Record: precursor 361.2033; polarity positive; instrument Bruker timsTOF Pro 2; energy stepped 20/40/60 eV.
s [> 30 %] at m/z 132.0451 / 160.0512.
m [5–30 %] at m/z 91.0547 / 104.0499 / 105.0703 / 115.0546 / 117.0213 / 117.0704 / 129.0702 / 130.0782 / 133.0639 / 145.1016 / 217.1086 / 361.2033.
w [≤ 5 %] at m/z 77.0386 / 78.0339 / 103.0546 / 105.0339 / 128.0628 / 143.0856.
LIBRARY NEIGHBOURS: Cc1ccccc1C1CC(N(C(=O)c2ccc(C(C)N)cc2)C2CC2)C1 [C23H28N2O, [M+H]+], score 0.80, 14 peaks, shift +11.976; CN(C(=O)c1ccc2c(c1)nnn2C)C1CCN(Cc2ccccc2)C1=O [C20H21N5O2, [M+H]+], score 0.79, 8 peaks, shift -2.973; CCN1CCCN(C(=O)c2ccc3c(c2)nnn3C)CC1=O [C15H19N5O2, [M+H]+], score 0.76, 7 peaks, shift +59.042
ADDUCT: [M+H]+
NEUTRAL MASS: 360.1950
FORMULA: C22H24N4O
SMILES: c12ccc(C(=O)N(C3CC3)C3CC(c4ccccc4C)C3)cc1nnn2C
